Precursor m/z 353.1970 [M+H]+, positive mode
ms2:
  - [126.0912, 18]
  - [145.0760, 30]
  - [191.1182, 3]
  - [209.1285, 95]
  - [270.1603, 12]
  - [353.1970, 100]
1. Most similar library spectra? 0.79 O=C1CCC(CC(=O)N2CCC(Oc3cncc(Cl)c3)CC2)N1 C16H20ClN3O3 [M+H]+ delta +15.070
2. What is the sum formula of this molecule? C20H24N4O2
3. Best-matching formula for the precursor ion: C20H25N4O2+
4. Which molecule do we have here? rac-(1R,2R)-2-{[(5-methyl-1,2-oxazol-3-yl)methyl]amino}-4-[(2-phenyl-1H-imidazol-1-yl)methyl]cyclopentan-1-ol
5. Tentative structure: Cc1cc(CNC2CC(Cn3ccnc3-c3ccccc3)CC2O)no1
6. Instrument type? Orbitrap ID-X
7. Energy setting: 20% (normalized)
